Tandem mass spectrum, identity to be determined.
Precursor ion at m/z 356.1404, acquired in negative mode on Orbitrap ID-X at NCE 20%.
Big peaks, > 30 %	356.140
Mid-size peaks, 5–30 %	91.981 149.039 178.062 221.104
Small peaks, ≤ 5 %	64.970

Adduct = [M-H]-
Neutral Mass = 357.1471
Precursor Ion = C14H22N5O4S-
Formula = C14H23N5O4S
Rdbe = 6
Smiles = C1CN(c2cc(=O)n(C)c(=O)n2C)CC1NS(=O)(=O)N1CCCC1
